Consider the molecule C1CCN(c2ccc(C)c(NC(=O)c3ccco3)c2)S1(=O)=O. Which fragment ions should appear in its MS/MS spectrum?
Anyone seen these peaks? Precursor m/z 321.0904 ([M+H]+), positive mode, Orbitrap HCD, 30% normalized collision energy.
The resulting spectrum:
* 69.0332 | 9
* 95.0126 | 10
* 136.0754 | 4
* 144.0805 | 8
* 159.0915 | 7
* 161.0708 | 25
* 173.0419 | 9
* 187.0866 | 5
* 210.0582 | 4
* 228.0688 | 8
* 229.0972 | 100
* 237.1021 | 4
* 253.0641 | 86
* 255.1130 | 18
* 303.0803 | 4
* 321.0904 | 70
